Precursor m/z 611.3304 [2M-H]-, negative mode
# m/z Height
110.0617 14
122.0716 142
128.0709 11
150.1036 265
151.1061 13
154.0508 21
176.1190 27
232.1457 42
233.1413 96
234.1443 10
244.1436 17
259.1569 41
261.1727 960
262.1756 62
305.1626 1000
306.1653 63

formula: C15H22N4O3
name: 5-[(5-cyclopropyl-1-ethyl-1H-pyrazol-3-yl)carbamoyl]piperidine-2-carboxylic acid
smiles: CCn1nc(NC(=O)C2CCC(C(=O)O)NC2)cc1C1CC1
instrument: Bruker timsTOF Pro 2
collision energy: 60 eV
ccs: 260.1
